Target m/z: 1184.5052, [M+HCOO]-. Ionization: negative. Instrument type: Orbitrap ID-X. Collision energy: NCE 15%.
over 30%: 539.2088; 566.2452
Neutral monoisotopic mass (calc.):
1139.5063
Can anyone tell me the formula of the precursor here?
C59H74N7O19-
Write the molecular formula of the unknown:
C58H73N7O17
IHD?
26
Which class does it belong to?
Amino acids, peptides, and analogues
Substructures:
amide; lactam; phenol; alcohol; benzene ring; pyrrolidine
Elucidated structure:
CCCCCOc1ccc(-c2ccc(-c3ccc(C(=O)NC4CC(O)C(O)NC(=O)C5C(O)C(C)CN5C(=O)C(C(C)O)NC(=O)C(C(O)C(O)c5ccc(O)cc5)NC(=O)C5CC(O)CN5C(=O)C(C(C)O)NC4=O)cc3)cc2)cc1
What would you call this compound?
Anidulafungin
